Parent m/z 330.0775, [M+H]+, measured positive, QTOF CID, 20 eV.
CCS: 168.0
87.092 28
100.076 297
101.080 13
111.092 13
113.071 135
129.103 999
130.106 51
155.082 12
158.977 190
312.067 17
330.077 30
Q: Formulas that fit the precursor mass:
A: C10H17F6NS2 (-1.3 ppm), C14H17Cl2N3O2 (+1.3 ppm), C10H9F6N5O (-2.8 ppm), C9H16F5NO4S (-5.5 ppm), C8H11F4N7OS (+6.2 ppm); 80 CHNOPSFCl formulas within 10 ppm
Q: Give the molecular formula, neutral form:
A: C14H17Cl2N3O2
Q: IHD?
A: 7
Q: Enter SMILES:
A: CN1CCN(C(=O)NCc2ccc(Cl)c(Cl)c2)CCC1=O
